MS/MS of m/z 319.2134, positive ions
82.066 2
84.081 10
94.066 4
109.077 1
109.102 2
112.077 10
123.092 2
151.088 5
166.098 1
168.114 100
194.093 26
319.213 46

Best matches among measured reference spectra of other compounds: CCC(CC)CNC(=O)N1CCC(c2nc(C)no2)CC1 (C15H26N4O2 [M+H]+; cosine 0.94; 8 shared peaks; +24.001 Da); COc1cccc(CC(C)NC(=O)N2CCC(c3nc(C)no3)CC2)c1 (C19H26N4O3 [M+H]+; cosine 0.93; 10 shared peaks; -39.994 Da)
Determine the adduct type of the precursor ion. [M+H]+
Formulas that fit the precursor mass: C10H26N10S (-0.4 ppm), C17H26N4O2 (+1.7 ppm), C17H34OS2 (+3.2 ppm), C12H27ClN8 (+4.4 ppm), C12H26F4N4O (+5.8 ppm); 13 CHNOPSFCl formulas within 10 ppm
Candidate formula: C17H26N4O2
What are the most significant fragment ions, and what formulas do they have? 194.093 C9H12N3O2+, 168.114 C8H14N3O+, 84.081 C5H10N+
Can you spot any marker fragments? 84.081 = tetrahydropyridinium (piperidine type)
Q: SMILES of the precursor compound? Cc1noc(C2CCN(C(=O)NCC34CCC(CC3)C4)CC2)n1
Instrument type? Bruker timsTOF Pro 2
Collision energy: stepped 20/40/60 eV
Collision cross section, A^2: 178.7
